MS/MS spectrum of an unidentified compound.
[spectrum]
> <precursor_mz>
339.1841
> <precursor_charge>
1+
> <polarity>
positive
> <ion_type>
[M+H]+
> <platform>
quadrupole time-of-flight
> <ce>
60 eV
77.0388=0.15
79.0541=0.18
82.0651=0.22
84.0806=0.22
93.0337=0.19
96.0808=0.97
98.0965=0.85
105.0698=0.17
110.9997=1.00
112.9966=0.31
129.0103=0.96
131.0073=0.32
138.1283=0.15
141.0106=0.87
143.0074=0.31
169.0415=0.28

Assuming [M+H]+, what neutral mass results? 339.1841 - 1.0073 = 338.1768 Da.
Taking C18H27ClN2O2 from the 39 candidates at 10 ppm (+2.1 ppm error, RDBE 6).
Given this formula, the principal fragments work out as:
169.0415 C9H10ClO+, loss of C9H18N2O
129.0103 C6H6ClO+, loss of C12H22N2O
110.9997 C6H4Cl+, loss of C12H24N2O2
98.0965 C6H12N+, loss of C12H16ClNO2
96.0808 C6H10N+, loss of C12H18ClNO2
Portions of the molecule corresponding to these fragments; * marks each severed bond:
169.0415 *C(C)(C)Oc1cccc(Cl)c1
129.0103 *Oc1cccc(Cl)c1
110.9997 *c1cccc(Cl)c1
96.0808 *C1CCCN(*)CC1
Conclusion: 2-(3-chlorophenoxy)-1-[4-(dimethylamino)azepan-1-yl]-2-methylpropan-1-one, C18H27ClN2O2, CN(C)C1CCCN(C(=O)C(C)(C)Oc2cccc(Cl)c2)CC1.
